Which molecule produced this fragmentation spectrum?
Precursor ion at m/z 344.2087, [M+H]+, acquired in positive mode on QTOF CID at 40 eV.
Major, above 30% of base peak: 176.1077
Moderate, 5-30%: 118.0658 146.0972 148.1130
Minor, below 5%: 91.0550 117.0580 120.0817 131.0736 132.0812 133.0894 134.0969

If [M+H]+ is correct, the neutral compound is 344.2087 - 1.0073 = 343.2014 Da.
Mass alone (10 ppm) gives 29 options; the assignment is C18H25N5O2, error +1.7 ppm, RDBE 9.
Major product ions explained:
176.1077 C11H14NO+, loss of C7H12N4O
148.1130 C10H14N+, loss of C8H12N4O2
146.0972 C10H12N+, loss of C8H14N4O2
120.0817 C8H10N+, loss of C10H16N4O2
118.0658 C8H8N+, loss of C10H18N4O2
The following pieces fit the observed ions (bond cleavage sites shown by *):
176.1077 *Cc1ccccc1N1CCOCC1
120.0817 *CNCc1ccccc1*
118.0658 *CNCc1ccccc1*
So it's c1ccc(N2CCOCC2)c(CNCC2CCC(c3ncn[nH]3)O2)c1, which fits C18H25N5O2.
